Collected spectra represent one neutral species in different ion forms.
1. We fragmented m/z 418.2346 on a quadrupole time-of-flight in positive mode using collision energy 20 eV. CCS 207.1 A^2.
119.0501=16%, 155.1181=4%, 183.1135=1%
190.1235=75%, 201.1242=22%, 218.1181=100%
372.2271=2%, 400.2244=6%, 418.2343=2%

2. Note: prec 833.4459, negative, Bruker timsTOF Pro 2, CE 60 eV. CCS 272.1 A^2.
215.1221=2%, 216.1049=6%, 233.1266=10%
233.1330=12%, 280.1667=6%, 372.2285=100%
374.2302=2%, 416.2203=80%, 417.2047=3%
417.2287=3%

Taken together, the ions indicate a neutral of 417.2273 from 418.2346 as [M+H]+; 417.2266 from 833.4459 as [2M-H]-.
1. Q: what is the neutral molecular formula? C22H31N3O5
2. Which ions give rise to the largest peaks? from the [M+H]+ precursor, 400.2244 C22H30N3O4+, 218.1181 C13H16NO2+, 201.1242 C9H17N2O3+, 190.1235 C12H16NO+, 119.0501 C8H7O+
3. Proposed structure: Cc1ccc(C(=O)NC(C(=O)NC2CCN(C(C(=O)O)C(C)C)C2=O)C(C)C)cc1
